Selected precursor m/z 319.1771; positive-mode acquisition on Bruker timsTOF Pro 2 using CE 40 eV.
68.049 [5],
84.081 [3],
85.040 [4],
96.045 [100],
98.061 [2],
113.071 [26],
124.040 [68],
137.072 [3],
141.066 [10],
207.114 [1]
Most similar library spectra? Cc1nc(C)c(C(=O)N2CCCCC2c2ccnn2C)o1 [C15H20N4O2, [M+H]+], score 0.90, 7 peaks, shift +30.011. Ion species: [M+H]+. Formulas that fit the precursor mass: C16H22N4O3 (+2.0 ppm), C16H30O2S2 (+3.5 ppm), C14H19FN8 (-5.8 ppm), C16H22F4N2 (-6.6 ppm); 23 CHNOPSFCl formulas within 10 ppm. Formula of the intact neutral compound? C16H22N4O3. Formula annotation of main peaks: 141.066 C6H9N2O2+; 124.040 C6H6NO2+; 113.071 C5H9N2O+; 96.045 C5H6NO+; 68.049 C4H6N+. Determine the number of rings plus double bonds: 8. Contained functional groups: amide; pyrazole. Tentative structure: c1(C(=O)NC2CCCC2Oc2cnn(CC)c2)oc(C)nc1C.
